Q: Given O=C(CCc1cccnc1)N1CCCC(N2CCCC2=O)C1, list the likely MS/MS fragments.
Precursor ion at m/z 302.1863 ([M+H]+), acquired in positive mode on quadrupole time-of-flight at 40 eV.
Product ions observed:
84.0817 100 C5H10N+
86.0612 4 C4H8NO+
92.0500 3 C6H6N+
98.0605 2 C5H8NO+
106.0659 32 C7H8N+
134.0612 22 C8H8NO+
169.1344 83 C9H17N2O+
217.1347 3 C13H17N2O+
302.1875 5 C17H24N3O2+
